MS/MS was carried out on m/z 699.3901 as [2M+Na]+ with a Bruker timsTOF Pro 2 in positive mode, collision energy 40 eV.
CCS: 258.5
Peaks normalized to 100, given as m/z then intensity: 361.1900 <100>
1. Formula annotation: C18H27FN2O3
